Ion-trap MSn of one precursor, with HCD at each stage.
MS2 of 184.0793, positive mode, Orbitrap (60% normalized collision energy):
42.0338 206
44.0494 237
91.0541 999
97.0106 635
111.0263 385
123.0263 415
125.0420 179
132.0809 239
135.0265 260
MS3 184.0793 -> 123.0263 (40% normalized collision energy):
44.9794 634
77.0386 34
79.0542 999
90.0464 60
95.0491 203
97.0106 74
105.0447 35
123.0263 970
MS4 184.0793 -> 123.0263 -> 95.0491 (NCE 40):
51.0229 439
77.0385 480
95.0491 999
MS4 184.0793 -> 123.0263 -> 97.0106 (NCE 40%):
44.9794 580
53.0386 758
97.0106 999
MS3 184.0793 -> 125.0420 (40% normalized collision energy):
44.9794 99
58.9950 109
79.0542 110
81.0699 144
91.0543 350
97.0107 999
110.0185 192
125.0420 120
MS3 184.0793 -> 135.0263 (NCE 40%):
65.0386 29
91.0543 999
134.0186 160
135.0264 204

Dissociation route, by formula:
C9H14NOS+ -(C2H7NO)-> C7H7S+ -(C2H2)-> C5H5S+
C9H14NOS+ -(C2H5NO)-> C7H9S+
C9H14NOS+ -(CH7NO)-> C8H7S+
Question: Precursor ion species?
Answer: [M+H]+
Question: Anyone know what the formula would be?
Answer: C9H13NOS
Question: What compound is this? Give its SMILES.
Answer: CNCC1OCCc2ccsc21
Question: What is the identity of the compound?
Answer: Ulotaront
